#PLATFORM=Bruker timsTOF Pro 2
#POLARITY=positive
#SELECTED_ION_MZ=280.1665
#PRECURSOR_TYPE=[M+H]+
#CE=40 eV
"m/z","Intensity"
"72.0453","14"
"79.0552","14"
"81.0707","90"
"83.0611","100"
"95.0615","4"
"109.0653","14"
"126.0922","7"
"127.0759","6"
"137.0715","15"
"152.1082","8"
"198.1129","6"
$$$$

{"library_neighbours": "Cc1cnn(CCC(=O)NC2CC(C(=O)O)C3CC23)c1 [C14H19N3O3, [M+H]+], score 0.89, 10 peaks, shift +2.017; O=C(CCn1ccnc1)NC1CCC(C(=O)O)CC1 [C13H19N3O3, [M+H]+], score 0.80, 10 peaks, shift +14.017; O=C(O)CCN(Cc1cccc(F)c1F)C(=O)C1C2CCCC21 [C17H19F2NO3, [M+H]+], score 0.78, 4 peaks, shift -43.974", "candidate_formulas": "C11H22FN3O4 (-0.8 ppm), C14H21N3O3 (+3.3 ppm), C12H23F2N3S (+4.1 ppm), C14H24ClF2N (+9.6 ppm), C9H19F2N7O (-9.6 ppm); 12 CHNOPSFCl formulas within 10 ppm", "formula": "C14H21N3O3", "groups": "carboxylic acid, amide, pyrazole", "smiles": "Cc1cnn(CCC(=O)NC2CCC(C(=O)O)CC2)c1"}
